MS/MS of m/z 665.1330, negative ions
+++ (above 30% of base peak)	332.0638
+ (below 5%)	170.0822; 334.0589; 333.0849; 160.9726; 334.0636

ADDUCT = [2M-H]-
FORMULA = C13H19NO5S2
FRAGMENTS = 170.0822 C8H12NO3-
SMILES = CC(C)CC(CNC(=O)c1ccc(S(C)(=O)=O)s1)C(=O)O
NAME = 2-{[(5-methanesulfonylthiophen-2-yl)formamido]methyl}-4-methylpentanoic acid
INSTRUMENT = Bruker timsTOF Pro 2
COLLISION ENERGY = 40 eV
CCS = 237.3
